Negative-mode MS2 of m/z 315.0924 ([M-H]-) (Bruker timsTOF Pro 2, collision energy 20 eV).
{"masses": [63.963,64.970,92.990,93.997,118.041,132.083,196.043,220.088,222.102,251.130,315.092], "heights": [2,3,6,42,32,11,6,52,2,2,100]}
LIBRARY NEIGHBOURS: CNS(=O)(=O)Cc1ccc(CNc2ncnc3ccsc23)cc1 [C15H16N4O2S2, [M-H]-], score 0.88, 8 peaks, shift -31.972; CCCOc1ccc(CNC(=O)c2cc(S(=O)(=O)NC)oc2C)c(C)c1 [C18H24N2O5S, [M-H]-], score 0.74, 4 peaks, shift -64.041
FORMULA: C15H16N4O2S
PRECURSOR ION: C15H15N4O2S-
FRAGMENTS: 220.088 C14H10N3-, 196.043 C9H10NO2S-, 118.041 C6H4N3-, 93.997 CH4NO2S-, 92.990 CH3NO2S-
GROUPS: nitrile; sulfonamide; benzene ring; pyridine
SMILES: CNS(=O)(=O)Cc1ccc(CNc2ccc(C#N)cn2)cc1
